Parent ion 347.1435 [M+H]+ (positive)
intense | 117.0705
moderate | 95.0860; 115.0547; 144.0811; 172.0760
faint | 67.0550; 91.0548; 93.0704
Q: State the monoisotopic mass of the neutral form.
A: 346.1351
Q: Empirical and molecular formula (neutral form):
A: C18H22N2O3S
Q: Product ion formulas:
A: 172.0760 C11H10NO+, 144.0811 C10H10N+, 95.0860 C7H11+, 91.0548 C7H7+, 67.0550 C5H7+
Q: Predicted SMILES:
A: Cc1ccc(-c2nc(CNS(=O)(=O)C3CC4CCCC43)co2)cc1
Q: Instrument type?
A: Bruker timsTOF Pro 2
Q: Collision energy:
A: 40 eV
Q: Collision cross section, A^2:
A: 185.4
